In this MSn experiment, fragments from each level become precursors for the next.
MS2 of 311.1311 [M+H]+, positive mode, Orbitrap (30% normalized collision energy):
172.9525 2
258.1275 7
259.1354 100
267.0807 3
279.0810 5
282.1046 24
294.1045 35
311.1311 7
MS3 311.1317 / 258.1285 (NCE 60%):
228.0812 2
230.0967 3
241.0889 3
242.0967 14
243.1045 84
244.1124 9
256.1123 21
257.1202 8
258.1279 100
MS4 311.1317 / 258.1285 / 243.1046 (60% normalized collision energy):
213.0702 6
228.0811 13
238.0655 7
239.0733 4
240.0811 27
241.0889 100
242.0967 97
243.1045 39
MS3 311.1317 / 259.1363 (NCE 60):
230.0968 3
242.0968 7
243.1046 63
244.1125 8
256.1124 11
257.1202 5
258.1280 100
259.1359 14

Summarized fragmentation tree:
C19H20ClN2+, minus ClH4N gives C19H16N+, minus CH3 gives C18H13N+
C19H20ClN2+, minus ClH3N gives C19H17N+
Q: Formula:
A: C19H19ClN2
Q: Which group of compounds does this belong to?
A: Organoheterocyclic compounds / Benzocycloheptapyridines
Q: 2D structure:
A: C1CC(=C2c3ccc(Cl)cc3CCc3cccnc32)CCN1
Q: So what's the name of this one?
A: Desloratadine
